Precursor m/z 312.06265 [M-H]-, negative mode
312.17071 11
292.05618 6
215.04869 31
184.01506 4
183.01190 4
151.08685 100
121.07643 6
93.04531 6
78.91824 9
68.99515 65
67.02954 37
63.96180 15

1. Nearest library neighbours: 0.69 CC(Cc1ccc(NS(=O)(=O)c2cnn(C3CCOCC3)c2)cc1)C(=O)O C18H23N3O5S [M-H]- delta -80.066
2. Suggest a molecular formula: C10H14F3N3O3S
3. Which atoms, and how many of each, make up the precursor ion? C10H13F3N3O3S-
4. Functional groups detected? sulfonamide; pyrazole; trifluoromethyl
5. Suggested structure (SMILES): O=S(=O)(NCC(F)(F)F)c1cnn(C2CCOCC2)c1
6. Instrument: Orbitrap ID-X
7. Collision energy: NCE 45
